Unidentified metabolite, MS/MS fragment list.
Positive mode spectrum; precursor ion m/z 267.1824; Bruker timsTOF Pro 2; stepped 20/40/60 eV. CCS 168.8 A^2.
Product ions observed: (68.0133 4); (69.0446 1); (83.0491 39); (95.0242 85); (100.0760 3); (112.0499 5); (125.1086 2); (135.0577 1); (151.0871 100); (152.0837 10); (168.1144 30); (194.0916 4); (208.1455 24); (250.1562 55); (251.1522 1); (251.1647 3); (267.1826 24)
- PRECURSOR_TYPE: [M+H]+
- Proposed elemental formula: C13H22N4O2
- Putative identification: 3-methyl-3-{[1-(2-methylpropyl)-1H-pyrazol-4-yl]formamido}butanamide
- Can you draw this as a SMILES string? C(N)(=O)CC(C)(C)NC(=O)c1cnn(CC(C)C)c1
